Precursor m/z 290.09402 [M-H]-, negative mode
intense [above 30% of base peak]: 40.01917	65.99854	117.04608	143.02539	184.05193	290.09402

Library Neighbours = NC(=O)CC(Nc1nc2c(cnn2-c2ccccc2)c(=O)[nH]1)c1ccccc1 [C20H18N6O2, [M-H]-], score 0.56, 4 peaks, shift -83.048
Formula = C17H13N3O2
Fragments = 184.05193 C10H6N3O-, 143.02539 C8H3N2O-, 117.04608 C7H5N2-, 65.99854 C3NO-, 40.01917 C2H2N-
Smiles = N#Cc1cccc(NC(=O)C2=NOC(c3ccccc3)C2)c1
Instrument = Orbitrap ID-X
Collision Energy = NCE 15%
